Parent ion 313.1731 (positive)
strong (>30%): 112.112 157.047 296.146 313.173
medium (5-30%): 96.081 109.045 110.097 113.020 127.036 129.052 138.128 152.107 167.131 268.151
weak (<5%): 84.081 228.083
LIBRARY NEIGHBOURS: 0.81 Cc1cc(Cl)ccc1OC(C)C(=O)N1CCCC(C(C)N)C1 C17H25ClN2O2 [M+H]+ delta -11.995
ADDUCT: [M+H]+
FORMULA: C16H22F2N2O2
FRAGMENTS: 296.146 C16H20F2NO2+; 167.131 C10H17NO+; 157.047 C8H7F2O+; 129.052 C7H7F2+; 127.036 C7H5F2+; 113.020 C6H3F2+; 112.112 C7H14N+; 109.045 C7H6F+
DIAGNOSTIC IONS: 109.045 = fluorobenzyl
SMILES: CC(Oc1ccc(F)c(F)c1)C(=O)N1CCCC(C(C)N)C1
INSTRUMENT: Bruker timsTOF Pro 2
COLLISION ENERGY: 20/40/60 eV combined
